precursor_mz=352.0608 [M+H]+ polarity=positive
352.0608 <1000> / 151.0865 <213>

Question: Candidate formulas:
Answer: C16H15Cl2N3O2 (-1.7 ppm), C12H18NO7PS (-1.8 ppm), C9H12Cl2FN9O (+2.7 ppm), C20H14FNS2 (-4.7 ppm), C17H18ClNOS2 (+4.8 ppm); 59 CHNOPSFCl formulas within 5 ppm
Question: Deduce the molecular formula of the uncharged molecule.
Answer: C16H15Cl2N3O2
Question: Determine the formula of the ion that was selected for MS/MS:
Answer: C16H16Cl2N3O2+
Question: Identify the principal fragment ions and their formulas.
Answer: 151.0865 C8H11N2O+
Question: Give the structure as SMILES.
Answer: O=C(Cn1cnc2c(c1=O)CCCC2)Nc1ccc(Cl)c(Cl)c1
Question: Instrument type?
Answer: Orbitrap ID-X
Question: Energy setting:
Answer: 20% (normalized)
